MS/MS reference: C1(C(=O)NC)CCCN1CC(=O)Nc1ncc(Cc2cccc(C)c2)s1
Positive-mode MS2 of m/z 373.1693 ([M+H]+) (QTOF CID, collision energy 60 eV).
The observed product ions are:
ProductMz	int	assignment
70.0668	1000	C4H8N+
77.0398	26	C6H5+
82.0664	392	C5H8N+
83.0745	26	C5H9N+
84.0816	60	C5H10N+
103.0553	42	C8H7+
105.0708	376	C8H9+
110.0608	834	C6H8NO+
129.0705	59
130.0782	27
141.1030	109	C7H13N2O+
161.0421	59
190.0693	136	C11H12NS+
205.0805	310	C11H13N2S+
217.0802	411	C12H13N2S+
231.0594	324	C12H11N2OS+
Collision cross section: 194.9
